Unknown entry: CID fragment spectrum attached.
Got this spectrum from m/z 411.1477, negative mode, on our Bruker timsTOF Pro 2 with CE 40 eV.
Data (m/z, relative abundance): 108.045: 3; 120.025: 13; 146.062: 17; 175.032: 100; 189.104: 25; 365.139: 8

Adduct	[M+HCOO]-
Neutral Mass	366.1492
Precursor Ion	C21H20FN4O4-
Fragments	365.139 C20H18FN4O2-, 175.032 C9H4FN2O-, 120.025 C7H3FN-
Neutral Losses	CH2O2 (formic acid from the adduct) to 365.139
Formula	C20H19FN4O2
Rdbe	13
Groups	nitrile; urea; benzene ring; pyridine; piperidine; aryl fluoride
Smiles	N#Cc1ccc(CNC(=O)N2CC3CC(C2)c2cccc(=O)n2C3)cc1F
